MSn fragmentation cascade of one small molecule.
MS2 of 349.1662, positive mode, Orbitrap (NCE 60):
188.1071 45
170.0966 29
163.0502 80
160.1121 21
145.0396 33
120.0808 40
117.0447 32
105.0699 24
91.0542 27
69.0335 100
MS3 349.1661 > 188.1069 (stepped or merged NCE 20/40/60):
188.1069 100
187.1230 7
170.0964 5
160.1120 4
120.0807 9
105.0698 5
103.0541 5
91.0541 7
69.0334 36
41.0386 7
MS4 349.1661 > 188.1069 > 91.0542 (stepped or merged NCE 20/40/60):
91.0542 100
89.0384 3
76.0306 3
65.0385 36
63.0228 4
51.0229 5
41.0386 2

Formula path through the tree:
C20H21N4O2+ -(C8H7N3O)-> C12H14NO+ -(C5H7NO)-> C7H7+
- Adduct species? [M+H]+
- Which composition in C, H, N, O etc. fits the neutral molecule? C20H20N4O2
- Write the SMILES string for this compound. O=C(NC(CN1CCCC1=O)c1ccccc1)c1cccc2cn[nH]c12
- Which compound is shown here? N-[2-(2-oxopyrrolidin-1-yl)-1-phenylethyl]-1H-indazole-7-carboxamide
